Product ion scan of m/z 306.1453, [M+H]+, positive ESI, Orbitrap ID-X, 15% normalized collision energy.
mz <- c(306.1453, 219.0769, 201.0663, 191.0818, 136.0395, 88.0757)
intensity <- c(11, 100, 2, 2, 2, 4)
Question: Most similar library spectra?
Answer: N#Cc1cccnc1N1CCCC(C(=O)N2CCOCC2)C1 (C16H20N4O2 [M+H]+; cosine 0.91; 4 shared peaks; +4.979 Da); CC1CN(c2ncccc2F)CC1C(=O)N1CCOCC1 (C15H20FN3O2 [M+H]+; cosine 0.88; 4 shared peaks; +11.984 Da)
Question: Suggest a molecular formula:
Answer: C15H19N3O4
Question: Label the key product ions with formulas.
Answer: 219.0769 C11H11N2O3+, 88.0757 C4H10NO+
Question: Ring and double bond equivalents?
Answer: 8
Question: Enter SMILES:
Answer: Cc1cc(C(=O)NCC(c2ccco2)N2CCOCC2)no1
